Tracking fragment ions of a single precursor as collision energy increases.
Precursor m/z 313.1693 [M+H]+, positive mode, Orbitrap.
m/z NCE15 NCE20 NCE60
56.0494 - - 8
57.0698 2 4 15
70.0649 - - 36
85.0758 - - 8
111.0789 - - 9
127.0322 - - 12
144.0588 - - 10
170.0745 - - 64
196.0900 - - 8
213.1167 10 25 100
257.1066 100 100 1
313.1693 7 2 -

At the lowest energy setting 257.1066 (C10H17N4O2S+) is the base peak; at the highest, 213.1167 (C9H17N4S+) is.
1. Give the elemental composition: C14H24N4O2S
2. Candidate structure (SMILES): CC(C)c1nnc(N2CCN(C(=O)OC(C)(C)C)CC2)s1
3. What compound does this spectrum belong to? tert-butyl 4-[5-(propan-2-yl)-1,3,4-thiadiazol-2-yl]piperazine-1-carboxylate
